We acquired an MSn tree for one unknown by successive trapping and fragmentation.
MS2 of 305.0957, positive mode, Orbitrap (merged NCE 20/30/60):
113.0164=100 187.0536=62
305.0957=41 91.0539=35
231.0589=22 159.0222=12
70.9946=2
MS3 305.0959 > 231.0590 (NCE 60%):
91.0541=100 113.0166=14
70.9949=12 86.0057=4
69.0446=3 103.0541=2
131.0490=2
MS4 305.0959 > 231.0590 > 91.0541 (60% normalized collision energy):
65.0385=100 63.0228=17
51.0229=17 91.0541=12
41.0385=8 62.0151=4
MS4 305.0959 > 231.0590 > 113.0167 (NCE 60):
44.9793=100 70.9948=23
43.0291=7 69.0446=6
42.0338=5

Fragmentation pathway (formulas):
C15H17N2O3S+ -(C3H6O2)-> C12H11N2OS+ -(C5H4N2OS)-> C7H7+
C15H17N2O3S+ -(C3H6O2)-> C12H11N2OS+ -(C8H6O)-> C4H5N2S+
{"adduct": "[M+H]+", "formula": "C15H16N2O3S", "smiles": "CCOC(=O)Cc1csc(NC(=O)Cc2ccccc2)n1", "name": "ethyl 2-[2-(2-phenylacetamido)-1,3-thiazol-4-yl]acetate"}
